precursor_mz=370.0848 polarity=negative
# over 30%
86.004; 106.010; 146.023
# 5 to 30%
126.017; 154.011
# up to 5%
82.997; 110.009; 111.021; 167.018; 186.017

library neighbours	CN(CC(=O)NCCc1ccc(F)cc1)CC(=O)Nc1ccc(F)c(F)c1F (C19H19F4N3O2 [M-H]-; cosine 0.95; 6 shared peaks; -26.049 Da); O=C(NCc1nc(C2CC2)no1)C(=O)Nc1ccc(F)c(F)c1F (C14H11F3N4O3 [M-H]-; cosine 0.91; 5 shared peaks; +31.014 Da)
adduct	[M-H]-
candidate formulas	C18H14FN3O5 (+0.9 ppm), C11H19F6N3S2 (-1.0 ppm), C16H16F3N3O2S (+1.5 ppm), C14H24ClFNO3PS (+9.1 ppm); 131 CHNOPSFCl formulas within 10 ppm
formula	C16H16F3N3O2S
rdbe	9
name	2-[methyl({[(2,3,4-trifluorophenyl)carbamoyl]methyl})amino]-N-[(thiophen-2-yl)methyl]acetamide
smiles	CN(CC(=O)NCc1cccs1)CC(=O)Nc1ccc(F)c(F)c1F
instrument	Bruker timsTOF Pro 2
collision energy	60 eV
ccs	179.8
